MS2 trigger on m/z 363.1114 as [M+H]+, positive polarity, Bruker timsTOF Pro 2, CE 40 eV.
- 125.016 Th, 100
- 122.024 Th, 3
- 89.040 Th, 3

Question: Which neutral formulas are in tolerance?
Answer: C18H19ClN2O4 (+2.2 ppm), C12H11F5N8 (+4.0 ppm), C14H21ClFN4O2P (-9.2 ppm), C16H18F4N2OS (-9.6 ppm); 115 CHNOPSFCl formulas within 10 ppm
Question: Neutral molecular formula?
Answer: C18H19ClN2O4
Question: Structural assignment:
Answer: CC(C)C(NC(=O)c1ccc(=O)n(Cc2ccccc2Cl)c1)C(=O)O
